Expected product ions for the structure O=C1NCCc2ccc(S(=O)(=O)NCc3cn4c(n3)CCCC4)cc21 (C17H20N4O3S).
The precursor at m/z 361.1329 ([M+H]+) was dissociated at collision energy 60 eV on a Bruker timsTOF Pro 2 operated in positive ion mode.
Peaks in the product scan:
82.066|2; 91.054|2; 93.058|2; 94.053|7; 94.065|2; 107.061|10; 108.081|5; 118.065|4; 120.068|10; 133.076|2; 135.092|100
